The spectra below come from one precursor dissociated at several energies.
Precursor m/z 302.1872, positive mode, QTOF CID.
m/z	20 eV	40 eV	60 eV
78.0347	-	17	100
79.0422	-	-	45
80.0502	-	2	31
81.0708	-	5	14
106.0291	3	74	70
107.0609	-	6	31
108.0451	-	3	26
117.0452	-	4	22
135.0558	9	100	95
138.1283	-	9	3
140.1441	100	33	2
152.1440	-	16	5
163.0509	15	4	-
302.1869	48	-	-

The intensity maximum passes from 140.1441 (C9H18N+) at low energy to 78.0347 (C5H4N+) at high energy.
Give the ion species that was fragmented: [M+H]+. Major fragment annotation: 163.0509 C8H7N2O2+; 152.1440 C10H18N+; 140.1441 C9H18N+; 135.0558 C7H7N2O+; 117.0452 C7H5N2+; 108.0451 C6H6NO+; 107.0609 C6H7N2+; 106.0291 C6H4NO+. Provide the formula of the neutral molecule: C17H23N3O2. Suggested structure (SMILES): CC1(C)CN(C(=O)CNC(=O)c2cccnc2)C2CCCC21.
